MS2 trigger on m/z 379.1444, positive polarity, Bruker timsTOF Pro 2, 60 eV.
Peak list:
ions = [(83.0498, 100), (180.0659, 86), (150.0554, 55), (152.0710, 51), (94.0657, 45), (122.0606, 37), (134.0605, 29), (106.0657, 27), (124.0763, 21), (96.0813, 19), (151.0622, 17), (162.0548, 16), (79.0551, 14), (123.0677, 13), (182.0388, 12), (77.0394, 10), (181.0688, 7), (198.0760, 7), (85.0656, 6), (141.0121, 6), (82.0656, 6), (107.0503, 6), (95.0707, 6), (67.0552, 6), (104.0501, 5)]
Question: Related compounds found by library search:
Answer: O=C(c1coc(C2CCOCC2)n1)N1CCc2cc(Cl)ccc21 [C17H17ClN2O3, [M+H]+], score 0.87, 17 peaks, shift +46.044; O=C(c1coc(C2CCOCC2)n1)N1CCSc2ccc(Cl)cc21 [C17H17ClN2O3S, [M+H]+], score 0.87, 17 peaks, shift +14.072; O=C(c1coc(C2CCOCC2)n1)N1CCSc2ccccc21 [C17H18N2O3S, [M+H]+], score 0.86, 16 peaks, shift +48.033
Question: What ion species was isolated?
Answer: [M+H]+
Question: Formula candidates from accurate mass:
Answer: C12H26O13 (-0.6 ppm), C17H22N4O4S (+2.5 ppm), C15H30ClF2O2PS (+2.8 ppm); 125 CHNOPSFCl formulas within 10 ppm
Question: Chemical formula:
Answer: C17H22N4O4S
Question: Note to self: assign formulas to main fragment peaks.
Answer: 180.0659 C9H10NO3+; 152.0710 C8H10NO2+; 150.0554 C8H8NO2+; 94.0657 C6H8N+; 83.0498 C5H7O+
Question: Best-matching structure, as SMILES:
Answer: O=C(Nc1nc(CN2CCOCC2)cs1)c1coc(C2CCOCC2)n1
